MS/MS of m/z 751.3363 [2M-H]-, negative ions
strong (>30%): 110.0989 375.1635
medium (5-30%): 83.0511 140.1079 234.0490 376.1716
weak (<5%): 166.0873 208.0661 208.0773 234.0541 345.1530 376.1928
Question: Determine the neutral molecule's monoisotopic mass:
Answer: 376.1711
Question: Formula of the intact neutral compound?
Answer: C19H22F2N4O2
Question: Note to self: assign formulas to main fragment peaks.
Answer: 375.1635 C19H21F2N4O2-, 140.1079 C8H14NO-, 110.0989 C7H12N-
Question: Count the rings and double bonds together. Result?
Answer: 10
Question: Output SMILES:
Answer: Cn1nc(-c2ccc(F)cc2F)cc1NC(=O)N1CCOCC2(CCC2)C1
Question: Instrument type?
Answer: Bruker timsTOF Pro 2
Question: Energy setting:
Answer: 60 eV
Question: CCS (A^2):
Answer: 270.6
